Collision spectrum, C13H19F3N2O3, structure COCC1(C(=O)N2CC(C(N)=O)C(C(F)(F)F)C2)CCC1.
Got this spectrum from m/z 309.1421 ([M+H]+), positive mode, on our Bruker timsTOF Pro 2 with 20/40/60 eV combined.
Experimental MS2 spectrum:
Mass: 65.0391,67.0544,69.0701,95.0494,99.0808,127.0759,166.0480,183.0750,195.0753,277.1159,309.1427
int: 7,56,3,7,100,22,5,4,3,3,30
